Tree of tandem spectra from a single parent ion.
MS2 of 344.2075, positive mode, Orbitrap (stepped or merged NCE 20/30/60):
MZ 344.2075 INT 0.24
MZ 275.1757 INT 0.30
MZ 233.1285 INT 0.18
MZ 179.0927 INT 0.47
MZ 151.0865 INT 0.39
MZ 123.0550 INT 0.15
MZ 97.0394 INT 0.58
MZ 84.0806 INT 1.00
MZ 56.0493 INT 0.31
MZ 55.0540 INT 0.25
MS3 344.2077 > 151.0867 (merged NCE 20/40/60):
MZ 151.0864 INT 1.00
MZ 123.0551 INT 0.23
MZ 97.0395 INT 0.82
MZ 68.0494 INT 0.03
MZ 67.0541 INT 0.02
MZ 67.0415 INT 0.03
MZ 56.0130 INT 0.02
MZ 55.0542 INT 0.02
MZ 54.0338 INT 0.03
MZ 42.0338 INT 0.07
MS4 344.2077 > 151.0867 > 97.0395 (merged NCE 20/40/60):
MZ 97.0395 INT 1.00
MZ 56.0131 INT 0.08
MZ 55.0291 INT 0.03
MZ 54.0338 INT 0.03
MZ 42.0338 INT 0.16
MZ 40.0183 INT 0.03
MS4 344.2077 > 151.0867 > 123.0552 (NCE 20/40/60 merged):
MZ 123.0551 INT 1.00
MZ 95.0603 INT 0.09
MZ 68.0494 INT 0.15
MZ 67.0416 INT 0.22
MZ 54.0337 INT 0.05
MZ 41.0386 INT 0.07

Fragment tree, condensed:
C18H26N5O2+ -(C10H15N3O)-> C8H11N2O+ -(C4H6)-> C4H5N2O+
C18H26N5O2+ -(C10H15N3O)-> C8H11N2O+ -(C2H4)-> C6H7N2O+
The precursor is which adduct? [M+H]+
Which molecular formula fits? C18H25N5O2
Identify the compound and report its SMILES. CCCCOc1ccc(NC(=O)N2CCC(n3ccnn3)CC2)cc1
Name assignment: N-(4-butoxyphenyl)-4-(1H-1,2,3-triazol-1-yl)piperidine-1-carboxamide
